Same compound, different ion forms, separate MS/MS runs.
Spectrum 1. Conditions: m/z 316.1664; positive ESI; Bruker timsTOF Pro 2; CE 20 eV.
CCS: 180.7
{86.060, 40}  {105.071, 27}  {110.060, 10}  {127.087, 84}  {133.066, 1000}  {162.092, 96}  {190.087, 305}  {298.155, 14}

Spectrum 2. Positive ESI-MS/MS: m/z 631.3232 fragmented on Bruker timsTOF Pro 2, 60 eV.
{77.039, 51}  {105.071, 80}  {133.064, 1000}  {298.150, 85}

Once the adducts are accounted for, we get 315.1591 from 316.1664 as [M+H]+, 315.1580 from 631.3232 as [2M+H]+.
Anyone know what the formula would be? C17H21N3O3
Identify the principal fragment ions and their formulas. from the [M+H]+ precursor, 190.087 C11H12NO2+, 162.092 C10H12NO+, 133.066 C9H9O+, 127.087 C6H11N2O+
What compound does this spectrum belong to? N-(3,5-dimethyl-1,2-oxazol-4-yl)-2-[(3,5-dimethylphenyl)formamido]-N-methylacetamide
SMILES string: Cc1cc(C)cc(C(=O)NCC(=O)N(C)c2c(C)noc2C)c1
